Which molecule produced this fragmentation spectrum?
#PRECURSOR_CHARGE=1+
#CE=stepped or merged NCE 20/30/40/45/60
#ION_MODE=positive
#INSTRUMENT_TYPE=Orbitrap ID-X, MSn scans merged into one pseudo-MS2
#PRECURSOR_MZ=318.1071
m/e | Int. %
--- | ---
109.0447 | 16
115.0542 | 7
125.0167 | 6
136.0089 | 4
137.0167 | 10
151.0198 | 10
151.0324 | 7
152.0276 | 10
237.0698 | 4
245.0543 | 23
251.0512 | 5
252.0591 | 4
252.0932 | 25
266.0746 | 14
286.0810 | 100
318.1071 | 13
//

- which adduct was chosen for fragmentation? [M+H]+
- Peak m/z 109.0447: C7H6F+
- Proposed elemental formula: C16H16FN3OS
- Connectivity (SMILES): c1cccc(F)c1C(C)(CNc1nc2cnccc2s1)OC
